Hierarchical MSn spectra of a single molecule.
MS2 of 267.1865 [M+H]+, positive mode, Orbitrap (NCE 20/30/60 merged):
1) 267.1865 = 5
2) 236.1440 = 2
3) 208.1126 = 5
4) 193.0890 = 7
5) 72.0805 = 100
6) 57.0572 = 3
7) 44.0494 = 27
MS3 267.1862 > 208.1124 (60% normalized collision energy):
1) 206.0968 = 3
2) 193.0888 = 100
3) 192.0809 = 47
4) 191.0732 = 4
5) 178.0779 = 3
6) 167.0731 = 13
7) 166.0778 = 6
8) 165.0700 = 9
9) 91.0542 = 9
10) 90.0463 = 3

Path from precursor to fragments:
C18H23N2+ -(C3H9N)-> C15H14N+
Q: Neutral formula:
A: C18H22N2
Q: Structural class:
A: Benzazepines / Dibenzazepines
Q: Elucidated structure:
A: CNCCCN1c2ccccc2CCc2ccccc21
Q: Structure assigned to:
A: desipramine
